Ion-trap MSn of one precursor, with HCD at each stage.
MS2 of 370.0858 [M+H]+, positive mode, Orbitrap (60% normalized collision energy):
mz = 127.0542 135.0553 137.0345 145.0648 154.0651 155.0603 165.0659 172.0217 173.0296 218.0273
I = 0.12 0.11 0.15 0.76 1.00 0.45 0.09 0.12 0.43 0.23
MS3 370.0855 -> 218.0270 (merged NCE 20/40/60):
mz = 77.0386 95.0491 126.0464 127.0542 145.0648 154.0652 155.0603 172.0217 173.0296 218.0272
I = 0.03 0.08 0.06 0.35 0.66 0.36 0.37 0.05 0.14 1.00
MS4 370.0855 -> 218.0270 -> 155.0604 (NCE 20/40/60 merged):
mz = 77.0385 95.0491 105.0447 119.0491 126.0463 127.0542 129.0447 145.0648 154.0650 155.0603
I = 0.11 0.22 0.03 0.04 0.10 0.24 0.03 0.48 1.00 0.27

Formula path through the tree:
C18H16N3O4S+ -(C7H8N2O2)-> C11H8NO2S+
{"formula": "C18H15N3O4S", "smiles": "c1ccnc(OC)c1NC(=O)CN1c2cccc3cccc(c23)S1(=O)=O"}
